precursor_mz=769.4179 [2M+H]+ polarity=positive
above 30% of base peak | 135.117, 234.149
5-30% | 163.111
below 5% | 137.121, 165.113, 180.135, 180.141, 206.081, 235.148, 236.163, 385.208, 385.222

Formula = C22H28N2O4
Fragments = 234.149 C14H20NO2+, 163.111 C11H15O+, 135.117 C10H15+
Smiles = COC(=O)c1cccc(NC(=O)CCNC(=O)C23CC4CC(CC(C4)C2)C3)c1
Name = methyl 3-{3-[(adamantan-1-yl)formamido]propanamido}benzoate
Instrument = Bruker timsTOF Pro 2
Collision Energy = 60 eV
Ccs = 283.7
